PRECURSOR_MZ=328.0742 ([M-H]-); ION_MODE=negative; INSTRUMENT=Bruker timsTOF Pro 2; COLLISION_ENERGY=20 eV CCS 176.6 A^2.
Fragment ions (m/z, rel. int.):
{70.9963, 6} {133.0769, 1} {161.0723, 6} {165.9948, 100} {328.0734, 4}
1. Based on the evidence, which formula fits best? C14H14F3N3OS
2. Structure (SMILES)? Cc1cc(CNC(=O)c2sc(C(F)(F)F)nc2C)cc(C)n1
